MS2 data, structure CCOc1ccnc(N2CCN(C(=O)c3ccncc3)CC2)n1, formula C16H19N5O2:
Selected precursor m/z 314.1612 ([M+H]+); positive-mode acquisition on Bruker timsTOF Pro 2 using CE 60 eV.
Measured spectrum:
large: 78.0343	106.0292. medium: 95.0246	138.0670. small: 94.0411	94.0656	121.0764	136.0506	149.0714.
Collision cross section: 175.2
